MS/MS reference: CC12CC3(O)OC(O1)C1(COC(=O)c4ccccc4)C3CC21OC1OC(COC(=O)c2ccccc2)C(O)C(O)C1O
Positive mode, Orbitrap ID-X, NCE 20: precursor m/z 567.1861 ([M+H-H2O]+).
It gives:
85.0280[5][C4H5O2+] 97.0281[7][C5H5O2+] 105.0331[77][C7H5O+] 109.0281[10][C6H5O2+] 123.0437[9][C7H7O2+] 127.0386[18][C6H7O3+] 135.0799[6][C9H11O+] 151.0750[33][C9H11O2+] 161.0592[14][C10H9O2+] 177.0543[4][C10H9O3+] 179.0700[100][C10H11O3+] 221.0809[7][C12H13O4+] 249.0757[68][C13H13O5+] 267.0865[31][C13H15O6+] 287.0903[5][C16H15O5+]
